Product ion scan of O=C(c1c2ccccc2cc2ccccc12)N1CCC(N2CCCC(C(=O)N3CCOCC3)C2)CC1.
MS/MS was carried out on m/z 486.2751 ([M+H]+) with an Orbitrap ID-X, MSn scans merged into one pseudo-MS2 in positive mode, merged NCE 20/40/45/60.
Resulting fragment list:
122.0151, 4 / 150.0464, 15 / 169.0649, 22 / 176.0621, 81 [C14H8+] / 177.0700, 94 [C14H9+] / 195.0806, 4 / 205.0649, 100 [C15H9O+] / 486.2744, 9 [C30H36N3O3+]
